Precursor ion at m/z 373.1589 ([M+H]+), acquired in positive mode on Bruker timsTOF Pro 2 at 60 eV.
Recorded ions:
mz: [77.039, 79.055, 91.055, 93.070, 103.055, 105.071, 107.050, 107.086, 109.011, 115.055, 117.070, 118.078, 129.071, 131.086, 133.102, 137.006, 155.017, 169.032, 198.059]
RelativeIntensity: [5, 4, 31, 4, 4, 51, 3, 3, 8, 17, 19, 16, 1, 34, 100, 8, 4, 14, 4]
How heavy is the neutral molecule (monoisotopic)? 372.1508
Candidate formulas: C16H27ClF2O5 (+0.3 ppm), C20H24N2O3S (+2.3 ppm), C10H25FN8O2S2 (-2.6 ppm), C19H29ClO3S (-2.6 ppm); 94 CHNOPSFCl formulas within 10 ppm
Give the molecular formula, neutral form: C20H24N2O3S
Deduce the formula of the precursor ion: C20H25N2O3S+
Peaks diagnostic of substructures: 91.055 = benzyl/tropylium; 77.039 = phenyl
Structure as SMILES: Cc1cccc(C(C)NC(=O)N2CCS(=O)(=O)c3ccccc3C2)c1C
